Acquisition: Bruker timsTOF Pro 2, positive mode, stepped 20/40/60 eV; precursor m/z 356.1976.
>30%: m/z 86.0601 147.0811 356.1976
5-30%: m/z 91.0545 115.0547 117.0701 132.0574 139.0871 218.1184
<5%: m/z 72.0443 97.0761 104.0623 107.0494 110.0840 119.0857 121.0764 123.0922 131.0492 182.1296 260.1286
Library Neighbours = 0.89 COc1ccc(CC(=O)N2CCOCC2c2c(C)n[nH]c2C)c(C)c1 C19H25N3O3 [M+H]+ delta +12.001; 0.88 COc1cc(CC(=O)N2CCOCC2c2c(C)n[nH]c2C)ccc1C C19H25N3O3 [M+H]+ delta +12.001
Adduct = [M+H]+
Candidate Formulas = C20H25N3O3 (+2.1 ppm), C18H22FN7 (-4.9 ppm), C14H26N7O2P (+5.0 ppm), C17H26F5NO (-8.8 ppm); 42 CHNOPSFCl formulas within 10 ppm
Formula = C20H25N3O3
Fragments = 147.0811 C10H11O+, 91.0545 C7H7+, 86.0601 C4H8NO+
Diagnostic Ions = 107.0494 = hydroxybenzyl, 91.0545 = benzyl/tropylium
Smiles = COc1ccc2c(c1)C(C(=O)N1CCOCC1c1c(C)n[nH]c1C)CC2
